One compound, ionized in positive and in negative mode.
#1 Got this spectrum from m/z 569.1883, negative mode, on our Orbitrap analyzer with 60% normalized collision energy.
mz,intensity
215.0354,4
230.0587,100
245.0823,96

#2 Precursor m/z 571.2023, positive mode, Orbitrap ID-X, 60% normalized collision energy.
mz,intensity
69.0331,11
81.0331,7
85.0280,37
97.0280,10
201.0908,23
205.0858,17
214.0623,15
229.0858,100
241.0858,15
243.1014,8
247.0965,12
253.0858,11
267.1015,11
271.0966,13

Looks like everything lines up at 570.1956 from 569.1883 as [M-H]-, 570.1950 from 571.2023 as [M+H]+ neutral.
Question: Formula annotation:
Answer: C26H34O14
Question: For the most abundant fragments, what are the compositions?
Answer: from the [M-H]- precursor, 245.0823 C14H13O4-, 230.0587 C13H10O4-
Question: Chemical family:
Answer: Organic oxygen compounds / Organooxygen compounds
Question: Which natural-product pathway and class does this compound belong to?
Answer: Polyketides; Naphthalenes; Naphthalenes and derivatives
Question: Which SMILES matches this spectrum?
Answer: O1C(COC2OC(CO)C(O)C(O)C2O)C(O)C(O)C(O)C1Oc1cc(OC)cc2cc(C)c(C(C)=O)c(O)c12
Question: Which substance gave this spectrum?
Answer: Torachrysone gentiobioside
Question: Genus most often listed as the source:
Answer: Senna
